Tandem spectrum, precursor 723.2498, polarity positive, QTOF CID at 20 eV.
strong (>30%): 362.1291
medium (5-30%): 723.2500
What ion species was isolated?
[2M+H]+
Which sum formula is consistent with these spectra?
C16H19N5O3S
